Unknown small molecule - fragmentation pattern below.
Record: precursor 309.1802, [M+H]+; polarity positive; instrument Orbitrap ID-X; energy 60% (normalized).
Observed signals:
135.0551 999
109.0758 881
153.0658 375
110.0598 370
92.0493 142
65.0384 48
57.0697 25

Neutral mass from [M+H]+: 309.1802 - 1.0073 = 308.1729 Da.
The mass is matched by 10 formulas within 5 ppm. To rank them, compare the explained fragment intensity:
C16H24N2O4 -2.2 ppm, 100%
C10H25N6O3P +1.1 ppm, 47%
C9H21FN8O3 +2.8 ppm, 47%
Given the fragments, C16H24N2O4 is the most plausible formula (-2.2 ppm; RDBE 6).
Formulas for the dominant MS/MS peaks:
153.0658 C7H9N2O2+, loss of C9H16O2
135.0551 C7H7N2O+, loss of C9H18O3
109.0758 C6H9N2+, loss of C10H16O4
92.0493 C6H6N+, loss of C10H19NO4
Parts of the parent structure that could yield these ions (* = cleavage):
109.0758 *N(*)c1cccc(C)n1
92.0493 *c1cccc(C)n1
Confirmed: Cc1cccc(N(C(=O)OC(C)(C)C)C(=O)OC(C)(C)C)n1 (C16H24N2O4).
